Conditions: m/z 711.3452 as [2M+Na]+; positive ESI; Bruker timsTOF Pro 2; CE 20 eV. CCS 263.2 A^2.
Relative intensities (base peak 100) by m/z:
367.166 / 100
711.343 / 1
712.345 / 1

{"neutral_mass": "344.1770", "formula": "C16H28N2O4S"}
